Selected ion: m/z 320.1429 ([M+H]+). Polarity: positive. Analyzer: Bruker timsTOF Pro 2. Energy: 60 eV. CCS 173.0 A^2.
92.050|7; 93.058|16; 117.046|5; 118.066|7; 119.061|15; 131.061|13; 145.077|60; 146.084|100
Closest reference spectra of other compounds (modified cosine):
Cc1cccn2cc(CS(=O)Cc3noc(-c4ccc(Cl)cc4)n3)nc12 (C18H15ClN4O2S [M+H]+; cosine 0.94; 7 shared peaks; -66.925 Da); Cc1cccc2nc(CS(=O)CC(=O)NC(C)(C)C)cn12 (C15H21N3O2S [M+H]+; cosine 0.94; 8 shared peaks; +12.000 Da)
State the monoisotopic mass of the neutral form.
319.1354
Candidate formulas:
C10H20F3N3O5 (+0.4 ppm), C16H21N3O2S (+0.6 ppm), C11H24F2NO5P (-1.2 ppm), C16H18FN3O3 (+7.5 ppm), C10H21ClF3N5O (-9.6 ppm); 41 CHNOPSFCl formulas within 10 ppm
Identify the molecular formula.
C16H21N3O2S
Label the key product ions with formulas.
146.084 C9H10N2+, 145.077 C9H9N2+, 131.061 C8H7N2+, 119.061 C7H7N2+, 93.058 C6H7N+
Which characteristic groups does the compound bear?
amide, pyridine, imidazole
Structure, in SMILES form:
CCN(C(=O)CS(=O)Cc1cn2c(C)cccc2n1)C1CC1
